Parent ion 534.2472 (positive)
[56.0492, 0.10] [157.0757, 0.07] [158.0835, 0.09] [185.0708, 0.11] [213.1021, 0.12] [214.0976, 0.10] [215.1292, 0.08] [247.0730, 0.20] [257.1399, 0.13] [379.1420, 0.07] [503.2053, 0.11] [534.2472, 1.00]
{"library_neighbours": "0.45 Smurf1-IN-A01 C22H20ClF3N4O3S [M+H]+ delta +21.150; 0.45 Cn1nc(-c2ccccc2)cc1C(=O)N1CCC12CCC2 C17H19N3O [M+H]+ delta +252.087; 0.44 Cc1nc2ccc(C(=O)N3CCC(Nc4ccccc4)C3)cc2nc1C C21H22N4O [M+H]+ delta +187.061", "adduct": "[M+H]+", "candidate_formulas": "C30H30F3N5O (-0.6 ppm), C24H40F5NO2S2 (-4.0 ppm), C24H43ClF3NO2S2 (+4.4 ppm), C21H37Cl2F4N7 (-4.6 ppm); 139 CHNOPSFCl formulas within 5 ppm", "formula": "C30H30F3N5O", "fragments": "503.2053 C29H26F3N4O+; 257.1399 C14H17N4O+; 215.1292 C12H15N4+; 213.1021 C13H13N2O+; 56.0492 C3H6N+", "rdbe": "17", "smiles": "CNC(=O)CCc1cc(-c2ccc(-c3ccc(C(F)(F)F)cc3)cc2)nn1-c1ccc(N2CCNCC2)cc1", "name": "ILK-IN-2", "instrument": "Orbitrap ID-X, MSn scans merged into one pseudo-MS2", "collision_energy": "stepped or merged NCE 15/20/40/45/60"}
